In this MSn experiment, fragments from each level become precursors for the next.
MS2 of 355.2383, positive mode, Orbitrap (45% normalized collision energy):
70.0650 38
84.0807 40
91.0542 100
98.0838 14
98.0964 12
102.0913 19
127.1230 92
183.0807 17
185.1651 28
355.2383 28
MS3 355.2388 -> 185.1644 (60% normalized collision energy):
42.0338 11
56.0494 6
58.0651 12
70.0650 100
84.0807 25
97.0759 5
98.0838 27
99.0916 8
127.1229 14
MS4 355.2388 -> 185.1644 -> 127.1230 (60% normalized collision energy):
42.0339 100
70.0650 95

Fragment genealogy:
C22H31N2O2+ -(C12H10O)-> C10H21N2O+ -(C3H6O)-> C7H15N2+
{"adduct": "[M+H]+", "formula": "C22H30N2O2", "smiles": "OCCCN1CCN(CCCOc2ccccc2-c2ccccc2)CC1"}
